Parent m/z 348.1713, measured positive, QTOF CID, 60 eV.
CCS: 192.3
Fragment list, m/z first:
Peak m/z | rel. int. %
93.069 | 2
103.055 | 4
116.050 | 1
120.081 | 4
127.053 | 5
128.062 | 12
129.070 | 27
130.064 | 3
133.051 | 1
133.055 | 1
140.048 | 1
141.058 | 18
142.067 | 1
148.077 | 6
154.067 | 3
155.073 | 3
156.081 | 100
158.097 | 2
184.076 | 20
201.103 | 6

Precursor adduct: [M+H]+. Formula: C21H21N3O2. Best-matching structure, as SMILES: Cc1ccc2cc(C(=O)NC3CCCc4[nH]c(=O)ccc43)c(C)nc2c1.
